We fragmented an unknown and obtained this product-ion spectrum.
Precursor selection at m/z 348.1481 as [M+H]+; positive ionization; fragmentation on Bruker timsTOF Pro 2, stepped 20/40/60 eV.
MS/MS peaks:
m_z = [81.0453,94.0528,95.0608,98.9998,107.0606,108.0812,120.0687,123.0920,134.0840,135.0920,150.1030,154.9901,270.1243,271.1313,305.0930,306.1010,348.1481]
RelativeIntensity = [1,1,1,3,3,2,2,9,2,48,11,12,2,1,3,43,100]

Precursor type [M+H]+; M(neutral) = 348.1481 - 1.0073 = 347.1408 Da.
Accurate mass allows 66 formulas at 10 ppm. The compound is C18H22ClN3O2 (+2.2 ppm, 9 rings plus double bonds).
Observed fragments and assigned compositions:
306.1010 C15H17ClN3O2+, loss of propene (C3H6)
154.9901 C7H4ClO2+, loss of C11H19N3
150.1030 C8H12N3+, loss of C10H11ClO2
135.0920 C8H11N2+, loss of C10H12ClNO2
123.0920 C7H11N2+, loss of C11H12ClNO2
107.0606 C6H7N2+, loss of C12H16ClNO2
Fragment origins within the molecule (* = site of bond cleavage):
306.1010 *Oc1cccc(C(=O)NCc2cnc3n2CCCC3)c1Cl
154.9901 *Oc1cccc(C(*)=O)c1Cl
150.1030 *NCc1cnc2n1CCCC2
135.0920 *Cc1cnc2n1CCCC2
Match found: C18H22ClN3O2 / CC(C)Oc1cccc(C(=O)NCc2cnc3n2CCCC3)c1Cl
